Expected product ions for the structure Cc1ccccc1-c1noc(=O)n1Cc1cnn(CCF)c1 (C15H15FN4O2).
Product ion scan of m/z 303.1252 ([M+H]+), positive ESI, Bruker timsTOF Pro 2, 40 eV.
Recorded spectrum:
High, 30-100%	81.0456, 127.0671 [C6H8FN2+]
Mid, 5-30%	68.0505, 86.0408, 95.0610, 100.0559, 116.0499
Low, 0-5%	82.0659
CCS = 172.9
